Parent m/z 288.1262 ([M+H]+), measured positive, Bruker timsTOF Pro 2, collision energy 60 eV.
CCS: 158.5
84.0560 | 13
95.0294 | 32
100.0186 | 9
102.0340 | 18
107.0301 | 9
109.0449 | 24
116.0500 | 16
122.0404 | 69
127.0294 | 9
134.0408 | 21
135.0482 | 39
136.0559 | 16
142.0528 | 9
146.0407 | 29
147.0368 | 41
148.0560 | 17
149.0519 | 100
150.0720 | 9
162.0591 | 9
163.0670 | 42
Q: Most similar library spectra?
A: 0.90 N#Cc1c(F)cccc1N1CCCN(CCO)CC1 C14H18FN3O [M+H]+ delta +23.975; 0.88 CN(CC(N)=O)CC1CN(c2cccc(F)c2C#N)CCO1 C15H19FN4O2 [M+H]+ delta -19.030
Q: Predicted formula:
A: C14H14FN5O
Q: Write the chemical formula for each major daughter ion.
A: 163.0670 C9H8FN2+, 149.0519 C8H6FN2+, 147.0368 C8H4FN2+, 146.0407 C9H5FN+, 135.0482 C8H6FN+, 122.0404 C7H5FN+, 109.0449 C7H6F+, 95.0294 C6H4F+
Q: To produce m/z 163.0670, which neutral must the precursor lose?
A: C5H7N3O
Q: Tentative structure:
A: Cn1cnnc1C1CN(c2cccc(F)c2C#N)CCO1
